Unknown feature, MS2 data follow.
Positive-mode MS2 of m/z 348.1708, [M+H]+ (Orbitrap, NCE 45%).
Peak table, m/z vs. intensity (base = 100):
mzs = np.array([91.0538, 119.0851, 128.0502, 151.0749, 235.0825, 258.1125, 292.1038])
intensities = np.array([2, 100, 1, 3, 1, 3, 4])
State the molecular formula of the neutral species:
C21H21N3O2
What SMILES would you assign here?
Cc1ccc(C)c(Cn2cccc(C(=O)Nc3cccc(C)n3)c2=O)c1
